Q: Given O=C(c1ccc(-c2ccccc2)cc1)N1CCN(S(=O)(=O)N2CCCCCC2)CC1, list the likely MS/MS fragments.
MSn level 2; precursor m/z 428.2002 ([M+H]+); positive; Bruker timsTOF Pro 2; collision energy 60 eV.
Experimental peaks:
strong (>30%): 153.070 [C12H9+] 181.065 [C13H9O+] 152.063 [C12H8+]
medium (5-30%): 151.055 [C12H7+]
